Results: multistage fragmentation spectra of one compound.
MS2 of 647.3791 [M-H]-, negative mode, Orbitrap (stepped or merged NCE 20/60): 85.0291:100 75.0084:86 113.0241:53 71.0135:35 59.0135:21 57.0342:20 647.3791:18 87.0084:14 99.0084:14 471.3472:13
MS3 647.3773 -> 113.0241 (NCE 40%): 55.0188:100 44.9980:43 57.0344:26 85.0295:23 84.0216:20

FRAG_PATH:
C36H55O10- -(C31H50O7)-> C5H5O3-
{"formula": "C36H56O10", "np_class": "Terpenoids / Triterpenoids", "smiles": "CC1(C)CCC2(C(=O)O)CCC3(C)C(=CCC4C5(C)CCC(OC6OC(C(=O)O)C(O)C(O)C6O)C(C)(CO)C5CCC43C)C2C1", "name": "Olean-12-en-28-oic acid, 3-(beta-D-glucopyranuronosyloxy)-23-hydroxy-, (3beta,5xi,9xi,18xi)-"}
